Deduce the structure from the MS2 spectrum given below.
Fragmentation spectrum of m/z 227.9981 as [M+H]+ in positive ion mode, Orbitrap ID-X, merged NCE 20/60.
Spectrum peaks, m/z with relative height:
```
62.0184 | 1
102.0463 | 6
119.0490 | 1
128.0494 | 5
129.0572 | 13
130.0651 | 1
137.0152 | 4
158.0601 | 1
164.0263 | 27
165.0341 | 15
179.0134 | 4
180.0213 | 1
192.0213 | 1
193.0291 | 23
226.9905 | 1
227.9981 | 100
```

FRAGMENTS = 193.0291 C10H8ClNO+, 165.0341 C9H8ClN+, 164.0263 C9H7ClN+, 129.0572 C9H7N+, 128.0494 C9H6N+
FORMULA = C10H7Cl2NO
RDBE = 7
NAME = Chlorquinaldol
SMILES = c1c(Cl)c(O)c2nc(C)ccc2c1Cl
